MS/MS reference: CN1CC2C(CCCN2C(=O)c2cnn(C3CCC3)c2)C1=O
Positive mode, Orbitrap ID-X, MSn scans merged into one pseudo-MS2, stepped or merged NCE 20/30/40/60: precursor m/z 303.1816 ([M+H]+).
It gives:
> 30 % at m/z 55.0543 [C4H7+], 95.0240 [C4H3N2O+], 149.0707 [C8H9N2O+].
≤ 5 % at m/z 53.0386 [C4H5+], 68.0130 [C3H2NO+], 303.1814 [C16H23N4O2+].
